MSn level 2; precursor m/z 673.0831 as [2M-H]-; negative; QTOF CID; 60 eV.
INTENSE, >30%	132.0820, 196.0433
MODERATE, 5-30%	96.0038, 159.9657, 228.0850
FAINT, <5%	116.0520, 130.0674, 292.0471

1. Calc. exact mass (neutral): 337.0442
2. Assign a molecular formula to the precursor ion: C30H29N2O8S4-
3. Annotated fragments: 292.0471 C14H14NO2S2-, 196.0433 C9H10NO2S-, 159.9657 C5H4O2S2-, 132.0820 C9H10N-, 96.0038 C5H4S-
4. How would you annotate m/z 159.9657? C5H4O2S2-
5. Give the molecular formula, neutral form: C15H15NO4S2
6. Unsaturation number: 9
7. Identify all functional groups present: carboxylic acid; aniline nitrogen; sulfonamide; benzene ring; thiophene
8. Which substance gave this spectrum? 2-{5-[(2-methyl-2,3-dihydro-1H-indol-1-yl)sulfonyl]thiophen-2-yl}acetic acid
9. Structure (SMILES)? CC1Cc2ccccc2N1S(=O)(=O)c1ccc(CC(=O)O)s1
